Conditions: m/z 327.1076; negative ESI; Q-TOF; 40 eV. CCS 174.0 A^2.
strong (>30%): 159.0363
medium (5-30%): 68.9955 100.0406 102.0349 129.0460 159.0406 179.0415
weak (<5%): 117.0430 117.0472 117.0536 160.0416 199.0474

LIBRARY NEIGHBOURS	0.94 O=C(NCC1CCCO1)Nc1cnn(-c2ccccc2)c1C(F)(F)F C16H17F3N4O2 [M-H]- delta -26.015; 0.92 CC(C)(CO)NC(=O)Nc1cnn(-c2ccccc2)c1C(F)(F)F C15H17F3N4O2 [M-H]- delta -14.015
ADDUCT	[M-H]-
CANDIDATE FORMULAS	C14H15F3N4O2 (+0.5 ppm), C10H25N4O2PS2 (-2.4 ppm), C17H14F2N4O (+4.0 ppm), C12H21FO9 (-6.4 ppm), C12H14F6N4 (+8.0 ppm); 61 CHNOPSFCl formulas within 10 ppm
FORMULA	C14H15F3N4O2
PRECURSOR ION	C14H14F3N4O2-
FRAGMENTS	100.0406 C4H6NO2-, 68.9955 CF3-
SMILES	CC(CO)NC(=O)Nc1cnn(-c2ccccc2)c1C(F)(F)F
